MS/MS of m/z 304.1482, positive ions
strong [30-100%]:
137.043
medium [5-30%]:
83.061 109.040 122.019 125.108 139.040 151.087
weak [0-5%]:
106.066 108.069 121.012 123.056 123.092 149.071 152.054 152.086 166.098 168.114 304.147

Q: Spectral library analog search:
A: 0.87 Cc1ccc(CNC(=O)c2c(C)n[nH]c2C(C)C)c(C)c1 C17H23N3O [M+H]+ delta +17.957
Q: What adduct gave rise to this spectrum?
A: [M+H]+
Q: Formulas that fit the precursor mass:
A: C11H24F2NO4P (-0.6 ppm), C12H24ClF2NO3 (-1.2 ppm), C16H21N3OS (+1.3 ppm), C10H24Cl2FN5 (+5.4 ppm), C7H20F2N7O2P (+8.3 ppm); 28 CHNOPSFCl formulas within 10 ppm
Q: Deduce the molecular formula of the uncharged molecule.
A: C16H21N3OS
Q: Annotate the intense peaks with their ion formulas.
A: 151.087 C8H11N2O+; 137.043 C8H9S+; 125.108 C7H13N2+; 122.019 C7H6S+; 83.061 C4H7N2+
Q: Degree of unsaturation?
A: 8
Q: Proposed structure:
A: CSc1ccc(CNC(=O)c2c(C)n[nH]c2C(C)C)cc1
Q: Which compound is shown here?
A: 3-methyl-N-{[4-(methylsulfanyl)phenyl]methyl}-5-(propan-2-yl)-1H-pyrazole-4-carboxamide
Q: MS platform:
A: Bruker timsTOF Pro 2
Q: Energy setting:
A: 40 eV
Q: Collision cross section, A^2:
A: 182.4
